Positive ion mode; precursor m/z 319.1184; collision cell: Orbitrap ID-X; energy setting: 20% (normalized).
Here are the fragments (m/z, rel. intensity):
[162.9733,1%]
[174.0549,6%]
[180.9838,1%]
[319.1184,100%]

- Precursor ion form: [M+H]+
- What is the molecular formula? C18H14N4O2
- Calculated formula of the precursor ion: C18H15N4O2+
- Structure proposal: O=C1c2ccccc2C(=O)N1CCn1ccc(-c2cccnc2)n1
